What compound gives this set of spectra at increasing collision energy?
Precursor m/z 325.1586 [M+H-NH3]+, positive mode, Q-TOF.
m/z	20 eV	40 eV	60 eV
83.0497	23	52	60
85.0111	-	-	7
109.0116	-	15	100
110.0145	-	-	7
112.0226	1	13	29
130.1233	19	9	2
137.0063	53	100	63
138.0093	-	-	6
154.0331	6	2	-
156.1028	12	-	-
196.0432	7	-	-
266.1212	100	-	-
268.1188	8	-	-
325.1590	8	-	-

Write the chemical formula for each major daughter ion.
156.1028 C8H14NO2+; 137.0063 C7H5OS+; 112.0226 C5H6NS+; 83.0497 C5H7O+
State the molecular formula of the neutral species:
C16H27N3O3S
Structure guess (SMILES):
CC(C)NC(=O)CN(C)C(=O)C1CSCN1C(=O)C1CCCC1
Can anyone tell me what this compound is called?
2-[1-(3-cyclopentanecarbonyl-1,3-thiazolidin-4-yl)-N-methylformamido]-N-(propan-2-yl)acetamide
